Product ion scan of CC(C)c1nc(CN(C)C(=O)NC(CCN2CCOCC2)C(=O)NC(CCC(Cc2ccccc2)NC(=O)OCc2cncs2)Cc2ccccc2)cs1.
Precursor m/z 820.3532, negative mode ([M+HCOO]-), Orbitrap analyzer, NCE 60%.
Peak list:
major [30-100%] at m/z 212.1032 [C9H14N3O3-], 169.0797 [C8H13N2S-].
moderate [5-30%] at m/z 101.0424, 102.0376, 332.1526.
